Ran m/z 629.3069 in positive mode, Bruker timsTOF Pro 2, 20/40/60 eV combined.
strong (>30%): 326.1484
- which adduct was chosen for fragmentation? [2M+Na]+
- Neutral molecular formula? C16H21N3O3
- Which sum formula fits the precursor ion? C32H42N6NaO6+
